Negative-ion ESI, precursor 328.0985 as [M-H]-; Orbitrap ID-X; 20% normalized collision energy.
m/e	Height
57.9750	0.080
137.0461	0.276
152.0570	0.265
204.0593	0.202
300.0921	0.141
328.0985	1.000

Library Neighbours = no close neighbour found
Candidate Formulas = C14H15N7OS (-0.3 ppm), C10H17F6NO4 (-1.2 ppm), C12H17FN5O3P (+1.4 ppm), C9H18F2N5O4P (-2.0 ppm), C11H16FN7O2S (-3.8 ppm); 31 CHNOPSFCl formulas within 5 ppm
Formula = C14H15N7OS
Smiles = CC(C(=O)Nc1nnc(CCc2ccccc2)s1)n1cnnn1
